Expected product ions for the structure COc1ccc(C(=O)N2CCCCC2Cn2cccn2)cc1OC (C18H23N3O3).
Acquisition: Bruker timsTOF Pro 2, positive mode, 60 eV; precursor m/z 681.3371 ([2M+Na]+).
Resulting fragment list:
S, 30-100% | 165.0555 [C9H9O3+],175.0860 [C10H11N2O+],262.1423,352.1631 [C18H23N3NaO3+]
M, 5-30% | 121.0402 [C6H5N2O+]
